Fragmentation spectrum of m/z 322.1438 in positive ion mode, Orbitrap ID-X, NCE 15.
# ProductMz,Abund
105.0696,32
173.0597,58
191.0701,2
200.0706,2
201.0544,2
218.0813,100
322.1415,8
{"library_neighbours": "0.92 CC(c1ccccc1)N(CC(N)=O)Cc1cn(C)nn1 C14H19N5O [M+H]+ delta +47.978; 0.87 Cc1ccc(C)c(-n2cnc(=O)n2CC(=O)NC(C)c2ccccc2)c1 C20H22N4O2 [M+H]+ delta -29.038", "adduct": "[M+H]+", "neutral_mass": "321.1365", "formula": "C20H19NO3", "fragments": "218.0813 C12H12NO3+; 173.0597 C11H9O2+; 105.0696 C8H9+", "smiles": "CC(=O)C1=C(O)C(=O)N(C(C)c2ccccc2)C1c1ccccc1"}
